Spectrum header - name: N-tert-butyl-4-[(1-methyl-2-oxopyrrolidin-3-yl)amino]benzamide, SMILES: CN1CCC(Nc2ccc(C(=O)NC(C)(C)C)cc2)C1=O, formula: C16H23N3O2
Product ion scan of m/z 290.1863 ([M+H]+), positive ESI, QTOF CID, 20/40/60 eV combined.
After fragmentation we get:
| m/z | rel. int. |
|---|---|
| 290.186 | 27 |
| 234.124 | 100 |
| 217.097 | 33 |
| 191.118 | 3 |
| 163.087 | 44 |
| 146.060 | 35 |
| 136.064 | 3 |
| 132.081 | 3 |
| 120.081 | 20 |
| 120.044 | 12 |
| 118.065 | 3 |
| 117.058 | 5 |
| 99.068 | 2 |
| 98.060 | 6 |
| 94.065 | 3 |
| 93.057 | 7 |
| 92.049 | 3 |
| 91.054 | 5 |
CCS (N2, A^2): 178.8
